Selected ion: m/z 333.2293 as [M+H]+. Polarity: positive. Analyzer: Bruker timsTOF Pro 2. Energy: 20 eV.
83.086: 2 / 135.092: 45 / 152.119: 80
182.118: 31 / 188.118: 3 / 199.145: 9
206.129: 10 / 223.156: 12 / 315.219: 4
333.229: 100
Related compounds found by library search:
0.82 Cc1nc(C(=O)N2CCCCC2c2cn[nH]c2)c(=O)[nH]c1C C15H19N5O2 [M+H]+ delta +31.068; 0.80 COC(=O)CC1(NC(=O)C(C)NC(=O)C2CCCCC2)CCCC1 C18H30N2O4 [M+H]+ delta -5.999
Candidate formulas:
C15H29FN4O3 (-1.0 ppm), C18H28N4O2 (+2.4 ppm), C15H29F5N2 (-9.2 ppm), C23H28N2 (-9.7 ppm); 15 CHNOPSFCl formulas within 10 ppm
Based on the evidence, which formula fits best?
C18H28N4O2
In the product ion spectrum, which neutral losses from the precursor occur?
H2O (water) to 315.219
Candidate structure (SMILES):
C(=O)(CCNC(=O)C1CCCCC1)NCc1[nH]nc2c1CCCC2
